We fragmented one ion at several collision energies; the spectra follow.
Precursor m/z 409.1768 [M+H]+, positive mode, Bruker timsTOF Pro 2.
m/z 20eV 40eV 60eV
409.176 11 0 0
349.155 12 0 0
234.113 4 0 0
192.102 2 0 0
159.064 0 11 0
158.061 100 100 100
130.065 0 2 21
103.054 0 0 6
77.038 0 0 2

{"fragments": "349.155 C21H21N2O3+; 158.061 C10H8NO+; 130.065 C9H8N+", "formula": "C23H24N2O5", "smiles": "COc1cc2c(cc1OC)C(CC(=O)O)N(C(=O)c1cn(C)c3ccccc13)CC2"}
